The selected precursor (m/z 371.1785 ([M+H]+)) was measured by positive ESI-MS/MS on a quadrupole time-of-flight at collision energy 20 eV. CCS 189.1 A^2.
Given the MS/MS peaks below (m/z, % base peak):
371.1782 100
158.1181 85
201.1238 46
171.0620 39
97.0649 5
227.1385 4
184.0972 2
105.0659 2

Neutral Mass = 370.1704
Precursor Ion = C18H25F2N2O4+
Fragments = 227.1385 C11H19N2O3+, 201.1238 C9H17N2O3+, 171.0620 C9H9F2O+, 158.1181 C8H16NO2+, 97.0649 C6H9O+
Formula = C18H24F2N2O4
Rdbe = 7
Groups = urea; benzene ring; morpholine
Smiles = CC(NC(=O)N1CCOC2(CCOCC2)C1)c1ccc(OC(F)F)cc1
